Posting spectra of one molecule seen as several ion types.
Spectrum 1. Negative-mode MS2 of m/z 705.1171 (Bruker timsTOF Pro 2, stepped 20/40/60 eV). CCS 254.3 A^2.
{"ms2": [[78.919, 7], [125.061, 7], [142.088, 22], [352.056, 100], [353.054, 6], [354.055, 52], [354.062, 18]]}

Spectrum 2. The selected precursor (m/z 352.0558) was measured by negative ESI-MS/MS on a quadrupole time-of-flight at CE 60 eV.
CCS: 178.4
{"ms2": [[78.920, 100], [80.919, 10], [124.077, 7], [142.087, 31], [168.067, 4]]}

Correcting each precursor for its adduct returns 353.0622 from 705.1171 as [2M-H]-; 353.0631 from 352.0558 as [M-H]-.
{"formula": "C16H20BrNO3", "fragments": "from the [M-H]- precursor, 168.067 C8H10NO3-; 142.087 C7H12NO2-; 124.077 C7H10NO-; 78.920 Br-", "smiles": "Cc1ccc(CC(=O)NC2CCC(C(=O)O)CC2)cc1Br"}
